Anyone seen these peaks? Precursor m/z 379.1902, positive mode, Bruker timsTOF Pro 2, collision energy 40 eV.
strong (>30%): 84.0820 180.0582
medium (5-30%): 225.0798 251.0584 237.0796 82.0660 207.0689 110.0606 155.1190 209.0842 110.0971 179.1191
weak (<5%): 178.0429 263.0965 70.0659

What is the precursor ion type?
[M+H]+
What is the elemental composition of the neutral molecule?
C19H27ClN4O2
Q: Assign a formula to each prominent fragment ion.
237.0796 C12H14ClN2O+, 225.0798 C11H14ClN2O+, 207.0689 C11H12ClN2+, 180.0582 C10H11ClN+, 155.1190 C8H15N2O+, 110.0606 C6H8NO+, 84.0820 C5H10N+, 82.0660 C5H8N+
Deduced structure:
CCNC(=O)N1CCC(NC2CCCN(c3ccccc3Cl)C2=O)CC1
Identify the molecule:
4-{[1-(2-chlorophenyl)-2-oxopiperidin-3-yl]amino}-N-ethylpiperidine-1-carboxamide
